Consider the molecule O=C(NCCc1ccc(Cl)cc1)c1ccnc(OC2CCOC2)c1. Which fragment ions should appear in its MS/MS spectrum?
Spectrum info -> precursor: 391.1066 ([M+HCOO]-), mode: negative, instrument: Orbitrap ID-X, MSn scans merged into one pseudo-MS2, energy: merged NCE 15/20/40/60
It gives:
# tall [over 30%]
345.101
# medium [5 to 30%]
44.998 94.029 125.016 41.998 93.021
# short [up to 5%]
207.077
